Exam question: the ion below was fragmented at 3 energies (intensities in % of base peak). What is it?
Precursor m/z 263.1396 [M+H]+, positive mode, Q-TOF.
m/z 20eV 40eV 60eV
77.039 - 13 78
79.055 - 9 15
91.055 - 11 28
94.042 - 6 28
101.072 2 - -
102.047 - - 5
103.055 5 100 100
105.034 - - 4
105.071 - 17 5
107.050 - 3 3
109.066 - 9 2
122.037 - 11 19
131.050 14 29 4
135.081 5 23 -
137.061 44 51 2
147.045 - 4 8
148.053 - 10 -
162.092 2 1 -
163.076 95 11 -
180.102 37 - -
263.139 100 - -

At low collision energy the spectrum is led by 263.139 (C14H19N2O3+); at high energy, 103.055 (C8H7+) takes over.
Assign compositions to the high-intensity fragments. 180.102 C10H14NO2+, 163.076 C10H11O2+, 137.061 C8H9O2+, 135.081 C9H11O+, 131.050 C9H7O+, 122.037 C7H6O2+, 105.071 C8H9+, 103.055 C8H7+
Assigned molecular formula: C14H18N2O3
Annotation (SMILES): C=CCNC(=O)NC1COc2c(cccc2OC)C1
